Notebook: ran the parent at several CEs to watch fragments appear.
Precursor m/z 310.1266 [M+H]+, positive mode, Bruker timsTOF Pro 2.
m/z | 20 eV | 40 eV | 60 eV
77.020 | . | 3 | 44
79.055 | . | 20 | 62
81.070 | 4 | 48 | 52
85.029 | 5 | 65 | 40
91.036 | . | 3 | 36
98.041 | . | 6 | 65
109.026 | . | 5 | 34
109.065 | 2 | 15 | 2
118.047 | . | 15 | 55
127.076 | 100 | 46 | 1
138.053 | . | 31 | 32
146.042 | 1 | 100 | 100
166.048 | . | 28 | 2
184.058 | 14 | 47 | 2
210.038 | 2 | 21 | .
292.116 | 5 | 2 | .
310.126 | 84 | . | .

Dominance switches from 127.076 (C7H11O2+) to 146.042 (C6H6F2NO+) across the collision energy range.
fragments	210.038 C7H7F3NO3+, 184.058 C6H9F3NO2+, 166.048 C6H7F3NO+, 146.042 C6H6F2NO+, 138.053 C5H7F3N+, 127.076 C7H11O2+, 118.047 C5H6F2N+, 109.065 C7H9O+
formula	C13H18F3NO4
smiles	O=C(CCC1CCCO1)N1CCC(C(=O)O)(C(F)(F)F)C1
name	1-[3-(oxolan-2-yl)propanoyl]-3-(trifluoromethyl)pyrrolidine-3-carboxylic acid
